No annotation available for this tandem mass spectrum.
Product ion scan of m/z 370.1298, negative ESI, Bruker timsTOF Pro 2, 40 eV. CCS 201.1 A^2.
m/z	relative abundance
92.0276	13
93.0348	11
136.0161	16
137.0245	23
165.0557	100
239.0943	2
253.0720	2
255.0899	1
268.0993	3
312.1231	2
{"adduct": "[M-H]-", "formula": "C20H21NO6", "groups": "ester, amide, benzene ring", "smiles": "O1CCCOc2ccc(NC(=O)COc3ccc(C(=O)OCC)cc3)cc21", "name": "ethyl 4-{[(3,4-dihydro-2H-1,5-benzodioxepin-7-yl)carbamoyl]methoxy}benzoate"}
